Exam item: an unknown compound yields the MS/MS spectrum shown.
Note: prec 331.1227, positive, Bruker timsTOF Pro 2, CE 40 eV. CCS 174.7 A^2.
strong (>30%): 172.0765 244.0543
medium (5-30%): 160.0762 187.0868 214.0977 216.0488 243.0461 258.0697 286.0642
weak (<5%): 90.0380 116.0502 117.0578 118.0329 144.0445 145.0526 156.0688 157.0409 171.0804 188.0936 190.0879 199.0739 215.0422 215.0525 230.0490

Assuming [M+H]+, what neutral mass results? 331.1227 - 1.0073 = 330.1154 Da.
Elemental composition C16H18N4O2S (+1.1 ppm, RDBE 10), picked from 67 formulas within 10 ppm.
Peak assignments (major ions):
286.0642 C14H12N3O2S+, loss of dimethylamine or ethylamine (C2H7N)
258.0697 C13H12N3OS+, loss of C3H7NO
244.0543 C12H10N3OS+, loss of C4H9NO
214.0977 C12H12N3O+, loss of C4H7NOS
Substructure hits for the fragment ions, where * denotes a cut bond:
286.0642 *C(=O)CSc1nnc2cc(C)c3ccc(OC)cc3n12
258.0697 *CSc1nnc2cc(C)c3ccc(OC)cc3n12
244.0543 *Sc1nnc2cc(C)c3ccc(OC)cc3n12
214.0977 *c1nnc2cc(C)c3ccc(OC)cc3n12
The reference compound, CCNC(=O)CSc1nnc2cc(C)c3ccc(OC)cc3n12, has the formula C16H18N4O2S.
